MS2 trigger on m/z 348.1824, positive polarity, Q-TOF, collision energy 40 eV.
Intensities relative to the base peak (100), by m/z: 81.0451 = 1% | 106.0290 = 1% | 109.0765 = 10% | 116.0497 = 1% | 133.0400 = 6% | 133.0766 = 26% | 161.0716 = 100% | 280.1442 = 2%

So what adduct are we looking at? [M+H]+. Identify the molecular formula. C20H21N5O. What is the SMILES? O=C(c1cccnc1NCCCn1cccn1)N1CCc2ccccc21.
